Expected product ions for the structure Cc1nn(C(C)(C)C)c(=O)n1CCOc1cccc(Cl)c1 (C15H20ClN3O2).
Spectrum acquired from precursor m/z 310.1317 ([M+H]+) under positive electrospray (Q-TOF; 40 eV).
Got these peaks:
strong (>30%): 91.0546 [C7H7+] 100.0509 [C3H6N3O+] 155.0263 [C8H8ClO+]
medium (5-30%): 83.0242 [C3H3N2O+] 111.0001 [C6H4Cl+] 119.0495 [C8H7O+] 120.0574 127.0314 [C7H8Cl+]
weak (<5%): 126.0668 [C5H8N3O+] 137.0155 [C8H6Cl+]
